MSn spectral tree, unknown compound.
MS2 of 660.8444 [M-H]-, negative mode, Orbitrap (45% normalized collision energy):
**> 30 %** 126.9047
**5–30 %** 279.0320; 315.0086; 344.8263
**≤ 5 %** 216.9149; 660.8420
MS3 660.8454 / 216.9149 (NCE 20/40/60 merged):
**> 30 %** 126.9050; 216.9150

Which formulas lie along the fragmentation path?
C22H13Cl2I2N2O2-, minus C16H11Cl2IN2O gives C6H2IO-
{"formula": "C22H14Cl2I2N2O2", "class": "Diphenylacetonitriles", "name": "Closantel", "smiles": "Cc1cc(C(C#N)c2ccc(Cl)cc2)c(Cl)cc1NC(=O)c1cc(I)cc(I)c1O"}
